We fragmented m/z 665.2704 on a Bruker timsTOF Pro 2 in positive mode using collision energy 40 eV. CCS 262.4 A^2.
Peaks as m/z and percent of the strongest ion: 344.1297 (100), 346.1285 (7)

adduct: [2M+Na]+
formula: C17H23NO3S
fragments: 344.1297 C17H23NNaO3S+
